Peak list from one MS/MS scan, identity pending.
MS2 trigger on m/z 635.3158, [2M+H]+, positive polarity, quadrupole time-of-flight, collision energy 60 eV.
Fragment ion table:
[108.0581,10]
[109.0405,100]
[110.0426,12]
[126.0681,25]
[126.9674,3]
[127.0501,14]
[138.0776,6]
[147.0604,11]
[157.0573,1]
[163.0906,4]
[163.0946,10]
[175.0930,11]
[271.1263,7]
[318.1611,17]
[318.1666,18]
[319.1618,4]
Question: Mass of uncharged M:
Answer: 317.1540
Question: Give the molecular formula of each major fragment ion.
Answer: 318.1611 C17H21FN3O2+, 163.0906 C11H12F+, 147.0604 C10H8F+
Question: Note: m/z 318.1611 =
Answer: C17H21FN3O2+
Question: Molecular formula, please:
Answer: C17H20FN3O2
Question: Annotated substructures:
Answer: amide; benzene ring; imidazole; aryl fluoride
Question: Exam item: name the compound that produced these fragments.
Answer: N-{[4-(4-fluorophenyl)oxan-4-yl]methyl}-1-methyl-1H-imidazole-4-carboxamide
Question: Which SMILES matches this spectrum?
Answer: c1cc(F)ccc1C1(CNC(=O)c2cn(C)cn2)CCOCC1
